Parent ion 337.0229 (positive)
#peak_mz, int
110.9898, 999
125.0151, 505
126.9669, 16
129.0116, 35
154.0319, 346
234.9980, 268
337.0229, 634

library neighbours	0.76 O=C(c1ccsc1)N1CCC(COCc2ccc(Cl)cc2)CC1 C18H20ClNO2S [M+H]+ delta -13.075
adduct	[M+H]+
neutral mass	336.0158
candidate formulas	C13H6F6N2S (+0.1 ppm), C15H13ClN2OS2 (-0.5 ppm), C14H15Cl2FO2S (+0.7 ppm), C13H9N2O7P (+2.6 ppm), C10H13ClF3O5P (+4.5 ppm); 63 CHNOPSFCl formulas within 5 ppm
formula	C15H13ClN2OS2
diagnostic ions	125.0151 = chlorobenzyl
groups	amide; thioether; benzene ring; thiophene; aryl chloride
smiles	c1ccc(CSC2=NCCN2C(=O)c2cccs2)c(Cl)c1
instrument	Orbitrap ID-X
collision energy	NCE 20
